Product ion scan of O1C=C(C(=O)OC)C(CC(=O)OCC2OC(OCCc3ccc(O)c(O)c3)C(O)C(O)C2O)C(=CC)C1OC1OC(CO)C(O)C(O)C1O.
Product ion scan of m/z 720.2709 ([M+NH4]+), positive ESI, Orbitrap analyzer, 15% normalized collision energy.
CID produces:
Medium, 5-30%: 387.1280,505.1690,523.1795,207.0646,263.0913,487.1580,351.1064,355.1020
Strong, above 30% of base peak: 369.1172,225.0752,165.0542
